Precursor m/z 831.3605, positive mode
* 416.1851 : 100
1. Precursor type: [2M+H]+
2. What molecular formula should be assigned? C21H26ClN5O2
3. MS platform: Bruker timsTOF Pro 2
4. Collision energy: 20 eV
5. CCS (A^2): 285.6
